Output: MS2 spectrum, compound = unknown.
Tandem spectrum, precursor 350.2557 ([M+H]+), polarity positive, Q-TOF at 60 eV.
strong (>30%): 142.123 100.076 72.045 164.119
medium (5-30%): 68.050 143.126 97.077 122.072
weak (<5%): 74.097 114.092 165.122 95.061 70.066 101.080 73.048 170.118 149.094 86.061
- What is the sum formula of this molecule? C18H31N5O2
- Annotation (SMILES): CCN(CC)C(=O)CCCC(=O)NC1CCCn2nc(C(C)C)nc21
